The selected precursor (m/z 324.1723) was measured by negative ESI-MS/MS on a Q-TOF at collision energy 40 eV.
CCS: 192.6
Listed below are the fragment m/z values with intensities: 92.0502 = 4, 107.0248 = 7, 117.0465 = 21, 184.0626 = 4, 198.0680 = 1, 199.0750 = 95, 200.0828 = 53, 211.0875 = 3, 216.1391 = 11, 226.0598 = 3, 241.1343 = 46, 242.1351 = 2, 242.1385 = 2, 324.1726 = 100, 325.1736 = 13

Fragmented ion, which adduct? [M-H]-
What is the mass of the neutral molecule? 325.1790
Give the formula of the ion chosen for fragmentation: C19H22N3O2-
Which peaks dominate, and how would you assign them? 216.1391 C14H18NO-; 200.0828 C11H10N3O-; 184.0626 C11H8N2O-; 107.0248 C5H3N2O-; 92.0502 C6H6N-
Q: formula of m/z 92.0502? C6H6N-
Q: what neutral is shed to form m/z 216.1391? C5H4N2O
What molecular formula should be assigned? C19H23N3O2
Q: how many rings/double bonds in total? 10
Annotated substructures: amide, benzene ring, pyrimidine
Candidate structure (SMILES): Cc1cc(=O)[nH]c(-c2ccc(NC(=O)CCC3CCCC3)cc2)n1
